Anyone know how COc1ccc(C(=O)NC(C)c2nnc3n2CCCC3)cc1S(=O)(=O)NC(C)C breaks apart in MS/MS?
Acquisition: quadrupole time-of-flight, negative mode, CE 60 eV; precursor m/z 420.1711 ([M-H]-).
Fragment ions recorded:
| m/z | rel. int. | ion |
|---|---|---|
| 390.1292 | 8 |  |
| 239.0952 | 2 | C13H11N4O- |
| 213.0544 | 5 |  |
| 213.0466 | 28 |  |
| 191.0917 | 5 |  |
| 166.0981 | 2 |  |
| 149.0853 | 5 |  |
| 122.0734 | 5 | C6H8N3- |
| 122.0284 | 100 | C3H8NO2S- |
| 121.0281 | 2 |  |
| 108.0217 | 7 |  |
| 106.0412 | 3 | C5H4N3- |
| 104.0499 | 2 | C7H6N- |
| 95.0605 | 2 |  |
| 64.9711 | 12 | HO2S- |
| 63.9653 | 11 |  |
